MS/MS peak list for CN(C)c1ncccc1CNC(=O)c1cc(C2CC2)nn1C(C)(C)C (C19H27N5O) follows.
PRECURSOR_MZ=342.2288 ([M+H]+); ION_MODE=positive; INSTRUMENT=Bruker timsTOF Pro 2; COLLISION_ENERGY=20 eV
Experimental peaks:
{123.0922:546 135.0557:22 135.0922:1000 164.0826:141 191.1182:41 220.1451:37 286.1654:24 342.2293:564}
